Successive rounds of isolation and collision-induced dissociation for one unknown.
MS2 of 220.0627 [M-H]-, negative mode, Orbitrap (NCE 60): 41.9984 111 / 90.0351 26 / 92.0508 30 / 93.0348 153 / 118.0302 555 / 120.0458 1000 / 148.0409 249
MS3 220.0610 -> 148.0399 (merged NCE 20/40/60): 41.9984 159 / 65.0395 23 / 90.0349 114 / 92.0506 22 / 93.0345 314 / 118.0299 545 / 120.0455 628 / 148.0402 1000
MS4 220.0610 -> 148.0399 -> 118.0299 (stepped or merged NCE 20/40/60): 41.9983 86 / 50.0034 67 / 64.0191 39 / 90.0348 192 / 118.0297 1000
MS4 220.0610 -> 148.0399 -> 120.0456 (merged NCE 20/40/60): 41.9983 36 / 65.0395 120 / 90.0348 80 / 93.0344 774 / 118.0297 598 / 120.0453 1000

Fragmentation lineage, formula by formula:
C11H10NO4- -(C3H4O2)-> C8H6NO2- -(CH2O)-> C7H4NO-
C11H10NO4- -(C3H4O2)-> C8H6NO2- -(CO)-> C7H6NO-
State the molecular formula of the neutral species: C11H11NO4. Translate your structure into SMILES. O=C(O)CCN1C(=O)COc2ccccc21.
